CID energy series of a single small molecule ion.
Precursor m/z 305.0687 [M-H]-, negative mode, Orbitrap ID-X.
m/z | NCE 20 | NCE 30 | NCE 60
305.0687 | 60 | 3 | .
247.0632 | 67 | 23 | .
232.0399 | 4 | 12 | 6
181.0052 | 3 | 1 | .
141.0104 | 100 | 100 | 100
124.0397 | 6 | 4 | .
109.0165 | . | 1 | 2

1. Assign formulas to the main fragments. 247.0632 C13H12ClN2O-
2. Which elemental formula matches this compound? C15H15ClN2O3
3. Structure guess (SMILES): COc1ccc(NC(=O)COc2ccc(Cl)cc2C)cn1
